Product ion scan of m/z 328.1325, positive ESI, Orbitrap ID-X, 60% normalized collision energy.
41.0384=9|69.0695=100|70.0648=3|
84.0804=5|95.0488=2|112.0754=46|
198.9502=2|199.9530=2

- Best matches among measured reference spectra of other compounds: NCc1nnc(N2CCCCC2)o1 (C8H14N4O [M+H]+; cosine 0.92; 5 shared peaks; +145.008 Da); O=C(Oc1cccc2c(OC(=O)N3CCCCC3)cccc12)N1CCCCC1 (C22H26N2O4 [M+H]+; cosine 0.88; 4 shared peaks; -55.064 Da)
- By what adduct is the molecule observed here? [M+H]+
- Anyone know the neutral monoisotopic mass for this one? 327.1253
- Which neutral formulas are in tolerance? C14H21N3O4S (-0.2 ppm), C12H23F2N3OS2 (+0.5 ppm), C15H14FN7O (+2.6 ppm), C16H22ClNO4 (+4.5 ppm); 23 CHNOPSFCl formulas within 5 ppm
- Proposed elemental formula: C14H21N3O4S
- Main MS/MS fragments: 112.0754 C6H10NO+, 84.0804 C5H10N+, 69.0695 C5H9+, 41.0384 C3H5+
- Which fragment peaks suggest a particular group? 84.0804 = tetrahydropyridinium (piperidine type)
- Calculate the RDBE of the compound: 6
- What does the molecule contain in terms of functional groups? aniline nitrogen, sulfonamide, carbamate, benzene ring, piperidine
- Molecular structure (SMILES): CN(C)S(=O)(=O)Nc1cccc(OC(=O)N2CCCCC2)c1
